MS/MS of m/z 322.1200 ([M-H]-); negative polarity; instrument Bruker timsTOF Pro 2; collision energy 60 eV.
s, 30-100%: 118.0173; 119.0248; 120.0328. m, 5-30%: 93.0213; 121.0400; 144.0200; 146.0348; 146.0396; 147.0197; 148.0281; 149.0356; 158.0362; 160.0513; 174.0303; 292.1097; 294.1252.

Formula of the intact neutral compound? C18H17N3O3
Assign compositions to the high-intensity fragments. 120.0328 C6H4N2O-, 119.0248 C6H3N2O-, 118.0173 C6H2N2O-
Propose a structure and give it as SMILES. O=C1COc2ncc(C(=O)N3CCC(c4ccccc4)C3)cc2N1
What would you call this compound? 7-(3-phenylpyrrolidine-1-carbonyl)-1H,2H,3H-pyrido[2,3-b][1,4]oxazin-2-one
